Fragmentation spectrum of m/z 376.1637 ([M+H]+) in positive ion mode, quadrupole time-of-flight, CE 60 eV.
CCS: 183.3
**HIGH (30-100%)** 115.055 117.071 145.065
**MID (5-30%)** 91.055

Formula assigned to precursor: C20H21F3N3O+. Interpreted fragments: 145.065 C10H9O+; 91.055 C7H7+. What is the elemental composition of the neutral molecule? C20H20F3N3O. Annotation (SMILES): O=C(c1cccc2c1CCC2)N1CCN(c2ccc(C(F)(F)F)cn2)CC1.
